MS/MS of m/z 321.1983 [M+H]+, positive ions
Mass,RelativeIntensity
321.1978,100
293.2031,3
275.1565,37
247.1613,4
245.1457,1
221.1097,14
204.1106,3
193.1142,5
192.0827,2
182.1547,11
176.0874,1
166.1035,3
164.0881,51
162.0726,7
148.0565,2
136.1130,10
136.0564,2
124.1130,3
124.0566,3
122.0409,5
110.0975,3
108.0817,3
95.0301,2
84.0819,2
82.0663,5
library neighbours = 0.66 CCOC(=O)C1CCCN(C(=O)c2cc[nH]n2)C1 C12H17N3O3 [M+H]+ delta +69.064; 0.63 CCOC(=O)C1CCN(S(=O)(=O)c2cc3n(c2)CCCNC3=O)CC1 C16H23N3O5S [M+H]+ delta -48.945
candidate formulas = C18H25FN2O2 (+3.2 ppm), C21H24N2O (+6.7 ppm), C13H28N4O3S (+8.8 ppm), C17H33ClOS (-9.5 ppm); 21 CHNOPSFCl formulas within 10 ppm
formula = C18H25FN2O2
fragments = 275.1565 C16H20FN2O+, 221.1097 C12H14FN2O+, 193.1142 C11H14FN2+, 182.1547 C11H20NO+, 164.0881 C10H11FN+, 162.0726 C10H9FN+, 122.0409 C7H5FN+, 82.0663 C5H8N+
groups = lactam; tertiary amine; benzene ring; piperidine; aryl fluoride
smiles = CCOC1CCN(C2CCCN(c3cccc(F)c3)C2=O)CC1
instrument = Bruker timsTOF Pro 2
collision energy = 20/40/60 eV combined
ccs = 179.6
